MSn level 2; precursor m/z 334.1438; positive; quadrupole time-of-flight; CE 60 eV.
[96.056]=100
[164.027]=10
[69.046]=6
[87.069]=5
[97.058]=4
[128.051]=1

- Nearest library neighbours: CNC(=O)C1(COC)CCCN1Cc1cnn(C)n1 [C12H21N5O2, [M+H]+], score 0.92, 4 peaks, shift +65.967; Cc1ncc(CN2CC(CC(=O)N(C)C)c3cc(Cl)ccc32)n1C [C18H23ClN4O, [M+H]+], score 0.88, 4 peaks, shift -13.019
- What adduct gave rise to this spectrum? [M+H]+
- Possible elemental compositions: C13H21ClFN5O2 (-0.8 ppm), C16H20ClN5O (+2.7 ppm), C18H20FNO4 (-3.3 ppm), C13H26ClF2NO2S (+7.3 ppm), C10H19N7O6 (-9.5 ppm); 54 CHNOPSFCl formulas within 10 ppm
- Which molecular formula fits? C16H20ClN5O
- formula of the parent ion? C16H21ClN5O+
- So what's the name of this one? 2-{5-chloro-1-[(2-methyl-2H-1,2,3-triazol-4-yl)methyl]-2,3-dihydro-1H-indol-3-yl}-N,N-dimethylacetamide
- Canonical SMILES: CN(C)C(=O)CC1CN(Cc2cnn(C)n2)c2ccc(Cl)cc21
